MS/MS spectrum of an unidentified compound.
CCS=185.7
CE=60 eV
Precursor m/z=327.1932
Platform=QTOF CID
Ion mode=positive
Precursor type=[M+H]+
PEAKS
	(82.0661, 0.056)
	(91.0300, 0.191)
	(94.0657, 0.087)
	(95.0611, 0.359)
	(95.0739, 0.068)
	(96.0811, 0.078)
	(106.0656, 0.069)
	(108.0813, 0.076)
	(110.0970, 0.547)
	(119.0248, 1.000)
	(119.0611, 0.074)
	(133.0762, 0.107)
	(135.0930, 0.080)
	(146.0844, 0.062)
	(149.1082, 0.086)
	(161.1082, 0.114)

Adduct [M+H]+ -> M = 327.1932 - 1.0073 = 326.1859 Da
33 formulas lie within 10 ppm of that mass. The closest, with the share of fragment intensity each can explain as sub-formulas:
C17H22N6O +1.3 ppm, 100%
C14H23FN6O2 -2.2 ppm, 100%
C15H27N4O2P -3.8 ppm, 100%
Coverage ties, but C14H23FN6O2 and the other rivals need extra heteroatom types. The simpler C17H22N6O is right (+1.3 ppm; RDBE 10).
Fragments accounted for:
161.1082 C10H13N2+, loss of C7H10N4O
119.0248 C6H3N2O+, loss of C11H20N4
110.0970 C7H12N+, loss of C10H11N5O
95.0611 C5H7N2+, loss of C12H16N4O
91.0300 C5H3N2+, loss of C12H20N4O
Possible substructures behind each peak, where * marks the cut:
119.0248 *C(=O)c1c[nH]c(C#N)c1
110.0970 *CC1CCCN(C)C1*
95.0611 *C(*)c1ccnn1C
91.0300 *c1c[nH]c(C#N)c1
Result: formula C17H22N6O, SMILES CN1CCCC(CNC(=O)c2c[nH]c(C#N)c2)C1c1ccnn1C
